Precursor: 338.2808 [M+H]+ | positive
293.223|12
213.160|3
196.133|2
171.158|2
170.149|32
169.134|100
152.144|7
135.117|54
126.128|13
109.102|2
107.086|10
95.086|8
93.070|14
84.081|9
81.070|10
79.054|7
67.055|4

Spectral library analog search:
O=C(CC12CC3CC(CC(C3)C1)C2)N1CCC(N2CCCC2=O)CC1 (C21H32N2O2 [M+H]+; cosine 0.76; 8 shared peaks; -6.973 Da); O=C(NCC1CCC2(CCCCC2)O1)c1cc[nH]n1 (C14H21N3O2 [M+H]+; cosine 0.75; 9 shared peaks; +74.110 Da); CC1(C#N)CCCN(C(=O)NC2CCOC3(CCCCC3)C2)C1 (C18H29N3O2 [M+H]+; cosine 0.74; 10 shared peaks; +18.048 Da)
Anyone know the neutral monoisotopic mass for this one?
337.2729
Molecular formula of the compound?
C19H35N3O2
Main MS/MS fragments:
293.223 C17H29N2O2+; 169.134 C9H17N2O+; 135.117 C10H15+; 126.128 C8H16N+; 107.086 C8H11+; 93.070 C7H9+; 84.081 C5H10N+; 81.070 C6H9+
List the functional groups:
alcohol, tertiary amine, urea, pyrrolidine
Name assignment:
2-cyclohexyl-N-[3-(dimethylamino)cyclohexyl]-4-hydroxypyrrolidine-1-carboxamide
SMILES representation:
CN(C)C1CCCC(NC(=O)N2CC(O)CC2C2CCCCC2)C1
MS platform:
Bruker timsTOF Pro 2
Which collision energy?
40 eV
Collision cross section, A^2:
185.9
